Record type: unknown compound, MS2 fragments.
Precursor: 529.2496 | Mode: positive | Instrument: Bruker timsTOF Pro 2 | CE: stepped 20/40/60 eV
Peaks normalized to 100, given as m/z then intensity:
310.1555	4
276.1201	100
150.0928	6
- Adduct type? [2M+Na]+
- Give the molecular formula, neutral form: C13H19NO4
- Identify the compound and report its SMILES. OC(=O)CCN(CC(C)C)C(=O)c1occc1C
- State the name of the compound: 3-[1-(3-methylfuran-2-yl)-N-(2-methylpropyl)formamido]propanoic acid
